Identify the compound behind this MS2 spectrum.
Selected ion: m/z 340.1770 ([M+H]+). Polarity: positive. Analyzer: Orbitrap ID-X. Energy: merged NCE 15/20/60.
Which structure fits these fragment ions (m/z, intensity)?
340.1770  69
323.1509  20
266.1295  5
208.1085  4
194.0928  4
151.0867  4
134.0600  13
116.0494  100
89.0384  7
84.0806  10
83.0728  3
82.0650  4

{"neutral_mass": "339.1695", "precursor_ion": "C18H22N5O2+", "fragments": "323.1509 C18H19N4O2+; 266.1295 C16H16N3O+; 208.1085 C10H14N3O2+; 194.0928 C9H12N3O2+; 116.0494 C8H6N+; 89.0384 C7H5+; 84.0806 C5H10N+; 82.0650 C5H8N+", "neutral_losses": "H3N (ammonia) to 323.1509", "diagnostic_ions": "84.0806 = tetrahydropyridinium (piperidine type)", "formula": "C18H21N5O2", "rdbe": "11", "class": "Benzonitriles", "groups": "primary amine, aniline nitrogen, nitrile, benzene ring, piperidine, pyrimidine", "smiles": "Cn1c(=O)cc(N2CCCC(N)C2)n(Cc2ccccc2C#N)c1=O", "name": "Alogliptin"}
